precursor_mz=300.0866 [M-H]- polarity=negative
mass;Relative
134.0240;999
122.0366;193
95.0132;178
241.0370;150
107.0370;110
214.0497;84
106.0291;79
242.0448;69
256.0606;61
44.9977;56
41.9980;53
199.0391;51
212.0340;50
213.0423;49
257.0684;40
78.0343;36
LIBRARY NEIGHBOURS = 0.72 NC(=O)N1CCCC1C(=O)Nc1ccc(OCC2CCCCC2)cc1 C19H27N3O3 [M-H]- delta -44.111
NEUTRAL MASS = 301.0950
CANDIDATE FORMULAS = C9H18ClF2N5S (-0.2 ppm), C17H16FNOS (+0.7 ppm), C8H19N3O7S (-1.6 ppm), C10H20ClNO7 (+3.5 ppm), C16H15NO5 (-3.8 ppm); 20 CHNOPSFCl formulas within 5 ppm
FORMULA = C16H15NO5
DIAGNOSTIC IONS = 41.9980 = cyanate
SMILES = c1c(OC)cc(OC)cc1C(=O)Nc1ccc2c(c1)OCO2
INSTRUMENT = Orbitrap ID-X
COLLISION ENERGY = 60% (normalized)
